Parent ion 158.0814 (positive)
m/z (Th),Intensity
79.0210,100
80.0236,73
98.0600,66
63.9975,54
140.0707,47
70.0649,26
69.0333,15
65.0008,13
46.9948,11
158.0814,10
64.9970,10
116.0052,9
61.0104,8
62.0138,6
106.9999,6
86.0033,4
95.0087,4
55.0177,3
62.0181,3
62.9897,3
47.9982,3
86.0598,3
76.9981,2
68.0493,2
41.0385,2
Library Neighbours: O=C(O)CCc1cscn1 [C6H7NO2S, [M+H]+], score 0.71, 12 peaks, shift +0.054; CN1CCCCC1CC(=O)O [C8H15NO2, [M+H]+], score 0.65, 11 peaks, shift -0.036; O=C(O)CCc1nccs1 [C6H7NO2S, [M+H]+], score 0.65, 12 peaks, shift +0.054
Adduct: [M+H]+
Neutral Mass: 157.0739
Formula: C7H11NO3
Name: 3-(2-oxopyrrolidin-1-yl)propanoic acid
Smiles: O=C(O)CCN1CCCC1=O
Instrument: Orbitrap ID-X, MSn scans merged into one pseudo-MS2
Collision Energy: stepped or merged NCE 15/20/40/60
